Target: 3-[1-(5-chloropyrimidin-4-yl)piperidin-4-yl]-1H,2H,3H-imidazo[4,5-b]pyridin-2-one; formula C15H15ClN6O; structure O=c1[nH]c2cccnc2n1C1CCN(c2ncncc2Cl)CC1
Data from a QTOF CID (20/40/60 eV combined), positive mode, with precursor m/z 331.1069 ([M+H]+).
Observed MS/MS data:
136.051	32
142.018	70
174.067	29
196.064	18
202.098	10
331.108	100
